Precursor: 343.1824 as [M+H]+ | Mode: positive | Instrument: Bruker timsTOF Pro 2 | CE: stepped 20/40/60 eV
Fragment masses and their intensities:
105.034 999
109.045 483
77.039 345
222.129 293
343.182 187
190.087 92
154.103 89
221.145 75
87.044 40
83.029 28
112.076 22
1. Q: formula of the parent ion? C20H24FN2O2+
2. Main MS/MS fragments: 222.129 C13H17FNO+; 190.087 C11H12NO2+; 109.045 C7H6F+; 105.034 C7H5O+; 77.039 C6H5+
3. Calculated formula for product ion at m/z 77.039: C6H5+
4. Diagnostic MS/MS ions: 109.045 = fluorobenzyl, 105.034 = benzoyl, 77.039 = phenyl
5. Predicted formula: C20H23FN2O2
6. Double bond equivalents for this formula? 10
7. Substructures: amide, benzene ring, aryl fluoride
8. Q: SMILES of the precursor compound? CCN(Cc1cccc(F)c1)C(=O)CCCNC(=O)c1ccccc1
